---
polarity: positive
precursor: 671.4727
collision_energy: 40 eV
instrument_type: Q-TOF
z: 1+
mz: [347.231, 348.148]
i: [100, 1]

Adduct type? [2M+Na]+
Predicted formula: C18H32N2O3
Report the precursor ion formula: C36H64N4NaO6+
What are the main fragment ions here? 347.231 C18H32N2NaO3+
